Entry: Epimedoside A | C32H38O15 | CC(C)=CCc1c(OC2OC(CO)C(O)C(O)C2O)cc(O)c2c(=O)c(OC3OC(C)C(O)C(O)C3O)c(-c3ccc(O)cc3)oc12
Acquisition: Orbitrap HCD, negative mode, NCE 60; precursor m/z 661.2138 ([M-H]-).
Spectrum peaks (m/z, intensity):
173.0599   5%; 217.0497   44%; 295.0966   5%; 298.0475   24%; 323.0916   34%; 330.0371   7%; 351.0863   77%; 353.1022   100%
